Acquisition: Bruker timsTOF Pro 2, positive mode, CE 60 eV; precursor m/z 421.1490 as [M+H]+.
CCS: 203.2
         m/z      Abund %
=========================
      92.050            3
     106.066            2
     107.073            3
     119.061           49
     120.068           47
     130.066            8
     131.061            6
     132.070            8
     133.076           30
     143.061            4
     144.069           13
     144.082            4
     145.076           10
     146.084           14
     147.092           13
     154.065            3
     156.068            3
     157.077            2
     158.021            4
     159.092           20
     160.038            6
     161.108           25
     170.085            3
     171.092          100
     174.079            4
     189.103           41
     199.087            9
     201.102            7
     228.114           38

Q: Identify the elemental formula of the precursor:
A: C20H20F3N4O3+
Q: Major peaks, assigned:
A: 133.076 C8H9N2+; 120.068 C7H8N2+; 119.061 C7H7N2+
Q: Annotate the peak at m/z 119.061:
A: C7H7N2+
Q: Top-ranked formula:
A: C20H19F3N4O3
Q: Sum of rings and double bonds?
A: 12
Q: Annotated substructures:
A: amide, lactam, aniline nitrogen, benzene ring, aryl fluoride
Q: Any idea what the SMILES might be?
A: O=C(CNc1ccccc1N1CCCC1=O)NCC(=O)Nc1ccc(F)c(F)c1F
